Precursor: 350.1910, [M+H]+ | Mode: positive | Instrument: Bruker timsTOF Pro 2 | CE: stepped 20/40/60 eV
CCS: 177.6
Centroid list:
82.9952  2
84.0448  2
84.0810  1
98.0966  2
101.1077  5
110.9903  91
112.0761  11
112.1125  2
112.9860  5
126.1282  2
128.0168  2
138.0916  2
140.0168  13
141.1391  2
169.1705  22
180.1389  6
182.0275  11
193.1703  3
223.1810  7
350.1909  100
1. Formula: C18H27N3O2S
2. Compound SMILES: C1CN(CC2CCC2)CCN(C(=O)CCNC(=O)c2cccs2)C1
